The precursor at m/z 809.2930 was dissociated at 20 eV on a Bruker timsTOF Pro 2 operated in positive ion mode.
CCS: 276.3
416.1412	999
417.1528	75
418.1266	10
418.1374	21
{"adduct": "[2M+Na]+", "formula": "C22H23N3O2S"}
